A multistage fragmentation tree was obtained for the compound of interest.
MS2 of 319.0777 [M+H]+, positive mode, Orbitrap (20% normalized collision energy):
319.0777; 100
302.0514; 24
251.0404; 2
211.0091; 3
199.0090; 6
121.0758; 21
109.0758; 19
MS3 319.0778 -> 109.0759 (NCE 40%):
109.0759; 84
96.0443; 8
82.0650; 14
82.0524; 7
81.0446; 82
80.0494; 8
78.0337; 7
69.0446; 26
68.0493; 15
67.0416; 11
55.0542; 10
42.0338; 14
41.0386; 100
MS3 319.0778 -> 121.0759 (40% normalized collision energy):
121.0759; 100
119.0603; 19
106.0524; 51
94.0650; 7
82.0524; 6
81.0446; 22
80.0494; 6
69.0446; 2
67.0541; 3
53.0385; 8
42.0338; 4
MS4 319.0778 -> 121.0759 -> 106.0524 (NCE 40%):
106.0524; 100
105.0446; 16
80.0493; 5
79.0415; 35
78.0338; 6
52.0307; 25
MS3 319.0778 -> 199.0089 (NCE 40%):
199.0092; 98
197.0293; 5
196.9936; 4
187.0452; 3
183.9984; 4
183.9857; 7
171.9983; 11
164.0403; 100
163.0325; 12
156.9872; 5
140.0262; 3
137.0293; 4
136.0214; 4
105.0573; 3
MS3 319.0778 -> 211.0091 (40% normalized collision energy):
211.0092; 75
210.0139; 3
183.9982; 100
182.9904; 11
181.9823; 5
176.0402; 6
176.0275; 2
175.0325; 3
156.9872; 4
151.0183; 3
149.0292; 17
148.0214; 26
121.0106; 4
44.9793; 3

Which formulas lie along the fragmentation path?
C15H16ClN4S+ -(C9H7ClN2S)-> C6H9N2+
C15H16ClN4S+ -(C8H7ClN2S)-> C7H9N2+ -(CH3)-> C6H6N2+
C15H16ClN4S+ -(C7H8N2)-> C8H8ClN2S+
C15H16ClN4S+ -(C6H8N2)-> C9H8ClN2S+
formula: C15H15ClN4S
smiles: Cc1ccc(Cl)c2sc(N3CC(Cn4ccnc4)C3)nc12
name: 7-chloro-2-{3-[(1H-imidazol-1-yl)methyl]azetidin-1-yl}-4-methyl-1,3-benzothiazole
